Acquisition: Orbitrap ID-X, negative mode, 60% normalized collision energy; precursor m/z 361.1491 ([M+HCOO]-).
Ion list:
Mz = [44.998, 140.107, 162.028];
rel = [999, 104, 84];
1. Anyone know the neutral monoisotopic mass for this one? 316.1511
2. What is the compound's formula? C14H19F3N4O
3. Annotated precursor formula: C15H20F3N4O3-
4. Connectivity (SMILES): N(C(=O)C1CCN(c2cc(C(F)(F)F)ncn2)C1)C(C)(C)C
